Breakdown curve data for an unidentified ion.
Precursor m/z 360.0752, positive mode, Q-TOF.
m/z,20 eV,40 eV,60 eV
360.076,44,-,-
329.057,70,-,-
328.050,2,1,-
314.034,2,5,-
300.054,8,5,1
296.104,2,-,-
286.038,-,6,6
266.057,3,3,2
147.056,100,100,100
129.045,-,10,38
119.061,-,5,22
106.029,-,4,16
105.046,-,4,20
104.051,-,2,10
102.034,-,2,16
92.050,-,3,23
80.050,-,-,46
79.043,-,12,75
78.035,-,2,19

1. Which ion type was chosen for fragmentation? [M+H]+
2. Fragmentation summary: 329.057 C16H12ClN3O3+; 147.056 C8H7N2O+; 129.045 C8H5N2+; 119.061 C7H7N2+; 104.051 C7H6N+; 102.034 C7H4N+; 80.050 C5H6N+; 79.043 C5H5N+
3. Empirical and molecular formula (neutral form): C17H14ClN3O4
4. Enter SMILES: COc1cc(NC(=O)c2cc(-c3cccnc3)on2)c(OC)cc1Cl
